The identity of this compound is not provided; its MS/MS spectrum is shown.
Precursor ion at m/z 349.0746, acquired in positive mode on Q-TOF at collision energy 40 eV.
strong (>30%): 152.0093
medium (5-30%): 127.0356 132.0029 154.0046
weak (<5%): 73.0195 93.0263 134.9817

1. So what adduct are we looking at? [M+H]+
2. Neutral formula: C13H12F4N4OS
3. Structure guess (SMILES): CCC(NC(=O)Nc1nnc(C(F)F)s1)c1cc(F)ccc1F
